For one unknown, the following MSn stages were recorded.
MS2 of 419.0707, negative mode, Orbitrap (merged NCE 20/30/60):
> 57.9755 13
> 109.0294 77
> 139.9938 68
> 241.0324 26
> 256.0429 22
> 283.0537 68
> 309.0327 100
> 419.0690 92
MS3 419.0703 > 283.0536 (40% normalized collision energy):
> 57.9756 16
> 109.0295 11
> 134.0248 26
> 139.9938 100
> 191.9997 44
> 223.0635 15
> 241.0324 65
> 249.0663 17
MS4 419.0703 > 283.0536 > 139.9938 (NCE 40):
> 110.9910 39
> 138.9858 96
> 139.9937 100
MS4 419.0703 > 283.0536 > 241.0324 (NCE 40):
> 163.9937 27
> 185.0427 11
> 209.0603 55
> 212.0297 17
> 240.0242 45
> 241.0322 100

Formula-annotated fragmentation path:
C22H15N2O5S- -(C7H4O3)-> C15H11N2O2S- -(CH2N2)-> C14H9O2S-
{"adduct": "[M-H]-", "formula": "C22H16N2O5S", "smiles": "O=C(Nc1nc(-c2ccc(O)c(O)c2)c(-c2ccccc2)s1)c1ccc(O)c(O)c1", "name": "COH29"}
